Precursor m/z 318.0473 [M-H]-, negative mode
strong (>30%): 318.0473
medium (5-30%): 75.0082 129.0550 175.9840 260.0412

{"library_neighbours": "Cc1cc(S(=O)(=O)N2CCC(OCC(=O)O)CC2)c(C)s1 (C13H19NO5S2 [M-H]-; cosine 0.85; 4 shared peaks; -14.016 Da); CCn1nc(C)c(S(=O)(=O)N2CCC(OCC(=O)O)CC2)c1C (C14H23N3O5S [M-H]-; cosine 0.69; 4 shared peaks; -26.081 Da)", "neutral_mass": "319.0548", "candidate_formulas": "C12H17NO5S2 (-0.7 ppm), C14H16Cl2FNO2 (+1.1 ppm), C7H9F4N5O5 (+1.9 ppm), C17H15Cl2NO (+4.7 ppm); 33 CHNOPSFCl formulas within 5 ppm", "formula": "C12H17NO5S2", "smiles": "Cc1ccsc1S(=O)(=O)N1CCC(OCC(=O)O)CC1", "instrument": "Orbitrap ID-X", "collision_energy": "NCE 20"}
